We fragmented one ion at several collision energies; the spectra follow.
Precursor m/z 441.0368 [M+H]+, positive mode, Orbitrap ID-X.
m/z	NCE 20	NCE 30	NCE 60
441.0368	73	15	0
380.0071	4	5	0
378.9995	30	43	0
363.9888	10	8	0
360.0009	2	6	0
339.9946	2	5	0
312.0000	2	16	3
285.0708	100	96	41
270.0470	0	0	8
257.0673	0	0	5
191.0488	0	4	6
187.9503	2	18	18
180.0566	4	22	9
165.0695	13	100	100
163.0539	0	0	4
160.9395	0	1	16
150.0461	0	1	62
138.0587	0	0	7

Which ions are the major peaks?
378.9995 C15H10BrF2N4O+; 363.9888 C15H9BrF2N3O+; 187.9503 C6H4BrFN+; 180.0566 C8H7FN3O+
Candidate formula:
C17H15BrF2N4O3
Suggested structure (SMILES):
Cn1cnc2c(F)c(Nc3ccc(Br)cc3F)c(C(=O)NOCCO)cc21
Proposed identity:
Binimetinib
